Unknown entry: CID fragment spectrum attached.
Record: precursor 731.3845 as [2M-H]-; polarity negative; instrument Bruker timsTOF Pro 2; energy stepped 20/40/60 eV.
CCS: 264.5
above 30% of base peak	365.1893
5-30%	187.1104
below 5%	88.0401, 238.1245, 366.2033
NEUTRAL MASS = 366.1955
FRAGMENTS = 238.1245 C13H17FNO2-, 187.1104 C8H15N2O3-
FORMULA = C19H27FN2O4
RDBE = 7
SMILES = CC(CC(=O)N1CCOC(CN(C)CC(=O)O)C1)Cc1cccc(F)c1
NAME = 2-[({4-[4-(3-fluorophenyl)-3-methylbutanoyl]morpholin-2-yl}methyl)(methyl)amino]acetic acid
